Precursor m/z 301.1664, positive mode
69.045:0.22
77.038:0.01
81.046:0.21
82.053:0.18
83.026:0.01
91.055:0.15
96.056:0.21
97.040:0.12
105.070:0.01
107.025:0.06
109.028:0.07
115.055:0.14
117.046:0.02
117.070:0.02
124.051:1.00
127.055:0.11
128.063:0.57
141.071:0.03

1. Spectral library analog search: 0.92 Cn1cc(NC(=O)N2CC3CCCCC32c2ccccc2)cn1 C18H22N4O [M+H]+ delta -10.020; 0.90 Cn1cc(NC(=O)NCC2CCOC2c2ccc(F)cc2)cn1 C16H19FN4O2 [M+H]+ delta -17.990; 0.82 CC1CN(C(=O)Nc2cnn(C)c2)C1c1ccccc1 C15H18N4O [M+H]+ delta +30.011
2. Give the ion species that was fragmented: [M+H]+
3. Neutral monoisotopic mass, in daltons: 300.1586
4. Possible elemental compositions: C16H20N4O2 (+1.7 ppm), C13H24ClF3N2 (+3.7 ppm), C10H22F2N4O4 (-6.0 ppm), C14H19F3N4 (+9.8 ppm); 26 CHNOPSFCl formulas within 10 ppm
5. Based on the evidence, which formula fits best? C16H20N4O2
6. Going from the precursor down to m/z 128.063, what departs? C6H13N4O2
7. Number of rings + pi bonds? 9
8. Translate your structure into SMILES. Cn1cc(NC(=O)NCC2CCOC2c2ccccc2)cn1
9. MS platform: Bruker timsTOF Pro 2
10. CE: 60 eV
11. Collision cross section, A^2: 175.6
